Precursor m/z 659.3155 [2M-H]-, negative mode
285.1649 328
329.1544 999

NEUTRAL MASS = 330.1613
FORMULA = C15H26N2O4S
RDBE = 4
INSTRUMENT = Bruker timsTOF Pro 2
COLLISION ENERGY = 40 eV
CCS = 246.6
